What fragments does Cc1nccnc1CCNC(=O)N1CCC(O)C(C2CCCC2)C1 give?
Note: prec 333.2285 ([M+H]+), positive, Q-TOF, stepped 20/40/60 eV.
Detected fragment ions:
over 30%: 121.0766 [C7H9N2+],164.0825 [C8H10N3O+],170.1547 [C10H20NO+]
5 to 30%: 93.0452 [C5H5N2+],152.1440 [C10H18N+],333.2292 [C18H29N4O2+]
up to 5%: 70.0663 [C4H8N+],77.0396 [C6H5+],79.0551 [C6H7+],81.0706 [C6H9+],84.0815 [C5H10N+],91.0547 [C7H7+],93.0705 [C7H9+],106.0533 [C6H6N2+],107.0861 [C8H11+],114.0556 [C5H8NO2+],128.0712 [C6H10NO2+],135.1174 [C10H15+],196.1339 [C11H18NO2+]
